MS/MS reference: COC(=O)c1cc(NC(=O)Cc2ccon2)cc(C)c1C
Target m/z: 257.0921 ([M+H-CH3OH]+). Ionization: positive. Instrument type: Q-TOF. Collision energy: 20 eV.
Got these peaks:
m/z=120.0813; intensity=364 / m/z=146.0609; intensity=60 / m/z=174.0557; intensity=270 / m/z=229.0978; intensity=368 / m/z=257.0928; intensity=999
CCS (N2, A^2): 157.8
